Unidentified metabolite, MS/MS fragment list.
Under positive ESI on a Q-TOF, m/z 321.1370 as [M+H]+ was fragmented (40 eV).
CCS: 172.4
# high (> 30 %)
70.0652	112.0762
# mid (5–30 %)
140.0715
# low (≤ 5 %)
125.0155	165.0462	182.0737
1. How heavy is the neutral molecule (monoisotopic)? 320.1292
2. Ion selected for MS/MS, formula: C17H22ClN2O2+
3. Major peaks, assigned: 140.0715 C7H10NO2+; 112.0762 C6H10NO+; 70.0652 C4H8N+
4. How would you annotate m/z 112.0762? C6H10NO+
5. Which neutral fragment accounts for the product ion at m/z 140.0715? C10H12ClN
6. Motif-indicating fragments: 70.0652 = pyrrolinium (proline/pyrrolidine immonium)
7. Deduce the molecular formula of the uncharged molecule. C17H21ClN2O2
8. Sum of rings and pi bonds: 8
9. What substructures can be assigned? amide, benzene ring, pyrrolidine, aryl chloride
10. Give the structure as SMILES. N1(C(C)=O)CCCC1C(=O)N1CC(Cc2ccccc2Cl)C1
11. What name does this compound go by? 1-(2-{3-[(2-chlorophenyl)methyl]azetidine-1-carbonyl}pyrrolidin-1-yl)ethan-1-one
